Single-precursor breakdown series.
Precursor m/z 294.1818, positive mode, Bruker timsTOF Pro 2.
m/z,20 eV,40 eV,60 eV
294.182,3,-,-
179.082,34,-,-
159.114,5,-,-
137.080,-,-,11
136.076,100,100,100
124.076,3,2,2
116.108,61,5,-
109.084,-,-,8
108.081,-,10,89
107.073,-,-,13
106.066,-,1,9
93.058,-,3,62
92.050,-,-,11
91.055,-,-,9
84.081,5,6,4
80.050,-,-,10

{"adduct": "[M+H]+", "formula": "C15H23N3O3", "smiles": "COCCN(C(=O)NCc1c(C)cc(C)[nH]c1=O)C1CC1", "name": "3-cyclopropyl-1-[(4,6-dimethyl-2-oxo-1,2-dihydropyridin-3-yl)methyl]-3-(2-methoxyethyl)urea"}
